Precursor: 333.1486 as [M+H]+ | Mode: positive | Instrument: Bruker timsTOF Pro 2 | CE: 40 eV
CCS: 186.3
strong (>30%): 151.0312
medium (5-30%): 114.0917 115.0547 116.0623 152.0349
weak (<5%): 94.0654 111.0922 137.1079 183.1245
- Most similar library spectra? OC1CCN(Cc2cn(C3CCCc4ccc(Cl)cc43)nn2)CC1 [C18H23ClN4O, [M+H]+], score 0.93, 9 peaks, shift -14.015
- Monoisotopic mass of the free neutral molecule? 332.1404
- Possible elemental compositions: C17H21ClN4O (+2.8 ppm), C13H26ClFO6 (+3.4 ppm), C12H21FN6O2S (-5.3 ppm); 58 CHNOPSFCl formulas within 10 ppm
- Molecular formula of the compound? C17H21ClN4O
- Can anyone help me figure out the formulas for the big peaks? 151.0312 C9H8Cl+; 116.0623 C9H8+; 115.0547 C9H7+
- Write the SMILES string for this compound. OC1CCN(Cc2cn(C3CCc4cc(Cl)ccc43)nn2)CC1
